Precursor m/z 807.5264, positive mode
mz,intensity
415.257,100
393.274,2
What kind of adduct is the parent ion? [2M+Na]+. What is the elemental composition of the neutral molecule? C22H36N2O4. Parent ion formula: C44H72N4NaO8+. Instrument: Bruker timsTOF Pro 2. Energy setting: 40 eV. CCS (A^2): 274.6.
